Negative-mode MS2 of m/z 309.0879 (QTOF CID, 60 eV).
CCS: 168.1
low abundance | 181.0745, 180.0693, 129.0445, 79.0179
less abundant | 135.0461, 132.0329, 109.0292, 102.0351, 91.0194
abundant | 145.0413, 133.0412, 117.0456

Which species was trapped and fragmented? [M-H]-. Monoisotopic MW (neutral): 310.0954. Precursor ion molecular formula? C17H13N2O4-. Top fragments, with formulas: 145.0413 C8H5N2O-; 133.0412 C7H5N2O-; 117.0456 C7H5N2-. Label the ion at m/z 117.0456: C7H5N2-. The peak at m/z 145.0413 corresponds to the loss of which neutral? C9H8O3. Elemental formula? C17H14N2O4. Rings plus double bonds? 12. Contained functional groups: amide, lactam, benzene ring. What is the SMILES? O=C1CN(C(=O)c2cccc3c2OCCO3)c2ccccc2N1.
